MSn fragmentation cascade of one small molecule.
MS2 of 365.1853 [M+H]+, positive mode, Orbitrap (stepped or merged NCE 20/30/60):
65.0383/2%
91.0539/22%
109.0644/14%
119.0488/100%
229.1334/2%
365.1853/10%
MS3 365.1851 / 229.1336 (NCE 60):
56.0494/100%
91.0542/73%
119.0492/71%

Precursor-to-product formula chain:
C22H25N2O3+, minus C8H8O2 gives C14H17N2O+
Formula: C22H24N2O3
Smiles: Cc1ccc(C(=O)N2CCC(NC(=O)C3Cc4ccccc4O3)CC2)cc1
